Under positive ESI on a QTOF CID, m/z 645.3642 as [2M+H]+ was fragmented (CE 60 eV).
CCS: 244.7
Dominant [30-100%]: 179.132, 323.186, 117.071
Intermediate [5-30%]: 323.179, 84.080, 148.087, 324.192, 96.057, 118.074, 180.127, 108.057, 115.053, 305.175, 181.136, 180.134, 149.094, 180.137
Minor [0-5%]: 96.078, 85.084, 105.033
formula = C19H22N4O
fragments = 323.186 C19H23N4O+, 305.175 C19H21N4+, 148.087 C8H10N3+, 117.071 C9H9+, 115.053 C9H7+, 108.057 C5H6N3+, 96.057 C4H6N3+, 84.080 C5H10N+
rdbe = 11
groups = amide, benzene ring, piperidine
smiles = O=C(C1CCc2ccccc21)N1CCC(Nc2cccnn2)CC1
name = N-[1-(2,3-dihydro-1H-indene-1-carbonyl)piperidin-4-yl]pyridazin-3-amine
